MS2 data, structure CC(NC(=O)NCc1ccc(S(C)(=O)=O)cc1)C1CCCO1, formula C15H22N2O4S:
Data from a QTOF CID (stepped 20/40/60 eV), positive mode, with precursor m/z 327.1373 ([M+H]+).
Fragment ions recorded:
327.1373,78; 186.0585,114; 169.0322,71; 116.1075,1000; 107.0496,182; 99.0808,546; 98.0971,63; 81.0702,68; 79.0545,31
Collision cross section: 177.2
